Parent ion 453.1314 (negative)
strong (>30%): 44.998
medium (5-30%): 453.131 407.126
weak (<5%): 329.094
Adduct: [M+HCOO]-
Formula: C21H25ClO6
Precursor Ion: C22H26ClO8-
Fragments: 407.126 C21H24ClO6-, 329.094 C19H18ClO3-
Class: Carbohydrates and carbohydrate conjugates
Smiles: c1c(C2OC(CO)C(O)C(O)C2O)ccc(Cl)c1Cc1ccc(OCC)cc1
Name: Dapagliflozin
Instrument: Orbitrap ID-X
Collision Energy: NCE 15%
